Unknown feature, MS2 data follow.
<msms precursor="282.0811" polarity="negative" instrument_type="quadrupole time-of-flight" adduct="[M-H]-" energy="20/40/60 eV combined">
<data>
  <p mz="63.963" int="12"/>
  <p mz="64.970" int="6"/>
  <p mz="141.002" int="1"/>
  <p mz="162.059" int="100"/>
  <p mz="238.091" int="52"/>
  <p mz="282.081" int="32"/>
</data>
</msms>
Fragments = 238.091 C12H16NO2S-, 162.059 C6H12NO2S-, 64.970 HO2S-, 63.963 O2S-
Neutral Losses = CO2 (carbon dioxide) to 238.091
Formula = C13H17NO4S
Smiles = CC1CCCN(S(=O)(=O)c2cccc(C(=O)O)c2)C1
